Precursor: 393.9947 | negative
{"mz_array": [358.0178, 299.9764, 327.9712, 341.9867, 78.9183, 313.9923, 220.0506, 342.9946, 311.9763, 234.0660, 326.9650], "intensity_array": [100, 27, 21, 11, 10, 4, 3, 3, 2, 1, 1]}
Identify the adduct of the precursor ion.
[M+Cl]-
Formula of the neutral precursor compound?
C16H14BrN3O2
What's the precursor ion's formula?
C16H14BrClN3O2-
Which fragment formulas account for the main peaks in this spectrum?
358.0178 C16H13BrN3O2-, 327.9712 C14H7BrN3O2-, 299.9764 C13H7BrN3O-
List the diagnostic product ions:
78.9183 = bromide
Based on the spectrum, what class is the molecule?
Organoheterocyclic compounds > Diazanaphthalenes > Benzodiazines
Does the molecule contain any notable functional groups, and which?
methoxy, aniline nitrogen, benzene ring, pyrimidine, aryl bromide
Any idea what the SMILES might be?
c1c(OC)c(OC)cc2ncnc(Nc3cccc(Br)c3)c12
Instrument:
Orbitrap ID-X
Which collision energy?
NCE 15/20/60 merged
